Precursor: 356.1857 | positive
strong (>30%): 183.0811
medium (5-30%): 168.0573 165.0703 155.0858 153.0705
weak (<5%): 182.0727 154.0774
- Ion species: [M+H]+
- Neutral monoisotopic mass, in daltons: 355.1784
- Proposed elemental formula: C21H25NO4
- Annotated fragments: 183.0811 C13H11O+; 182.0727 C13H10O+; 168.0573 C12H8O+; 165.0703 C13H9+; 155.0858 C12H11+; 153.0705 C12H9+
- Compound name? 2-(oxan-4-yl)-3-{[(3-phenoxyphenyl)methyl]amino}propanoic acid
- Compound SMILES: O=C(O)C(CNCc1cccc(Oc2ccccc2)c1)C1CCOCC1
- Which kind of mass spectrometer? Bruker timsTOF Pro 2
- Energy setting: 40 eV
- CCS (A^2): 189.2
